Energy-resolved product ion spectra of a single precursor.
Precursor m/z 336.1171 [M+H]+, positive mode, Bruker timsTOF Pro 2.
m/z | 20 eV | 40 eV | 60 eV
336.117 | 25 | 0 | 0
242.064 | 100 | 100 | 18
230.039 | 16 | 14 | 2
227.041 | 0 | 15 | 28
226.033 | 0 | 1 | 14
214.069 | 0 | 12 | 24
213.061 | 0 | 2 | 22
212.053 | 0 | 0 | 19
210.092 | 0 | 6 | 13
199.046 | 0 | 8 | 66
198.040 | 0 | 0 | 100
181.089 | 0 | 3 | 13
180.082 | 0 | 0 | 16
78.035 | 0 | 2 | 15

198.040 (C12H8NS+) becomes the base peak at high energy, while 242.064 (C14H12NOS+) holds that role at low energy.
Q: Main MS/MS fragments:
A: 242.064 C14H12NOS+, 230.039 C11H8N3OS+, 227.041 C13H9NOS+, 226.033 C13H8NOS+, 214.069 C13H12NS+, 213.061 C13H11NS+, 212.053 C13H10NS+, 199.046 C12H9NS+
Q: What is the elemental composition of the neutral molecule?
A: C19H17N3OS
Q: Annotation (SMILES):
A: c1(C(=O)Nc2ccccn2)cccnc1Sc1ccc(C)c(C)c1
